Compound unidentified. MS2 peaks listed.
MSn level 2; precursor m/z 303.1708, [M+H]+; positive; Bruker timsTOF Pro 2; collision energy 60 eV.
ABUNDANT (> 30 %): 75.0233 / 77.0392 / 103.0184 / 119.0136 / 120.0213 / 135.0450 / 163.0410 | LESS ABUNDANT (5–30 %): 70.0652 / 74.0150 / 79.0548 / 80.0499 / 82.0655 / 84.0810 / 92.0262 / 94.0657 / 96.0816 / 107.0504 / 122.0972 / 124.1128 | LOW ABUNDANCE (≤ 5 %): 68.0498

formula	C17H22N2O3
name	methyl 4-[(1-cyclopropylpiperidin-4-yl)carbamoyl]benzoate
smiles	COC(=O)c1ccc(C(=O)NC2CCN(C3CC3)CC2)cc1
